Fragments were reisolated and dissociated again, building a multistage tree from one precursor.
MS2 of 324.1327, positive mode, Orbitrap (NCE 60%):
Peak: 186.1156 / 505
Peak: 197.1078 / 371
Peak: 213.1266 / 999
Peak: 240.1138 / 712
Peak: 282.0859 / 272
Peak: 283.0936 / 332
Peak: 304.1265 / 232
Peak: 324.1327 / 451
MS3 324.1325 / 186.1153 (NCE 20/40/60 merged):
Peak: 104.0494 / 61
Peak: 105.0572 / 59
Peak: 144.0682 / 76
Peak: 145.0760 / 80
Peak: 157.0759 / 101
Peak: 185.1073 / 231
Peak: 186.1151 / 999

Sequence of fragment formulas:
C16H17F3N3O+, minus C4H3F3NO gives C12H14N2+
adduct: [M+H]+
formula: C16H16F3N3O
smiles: O=C(CC(F)(F)F)Nc1cccc(-c2cn3c(n2)CCCC3)c1
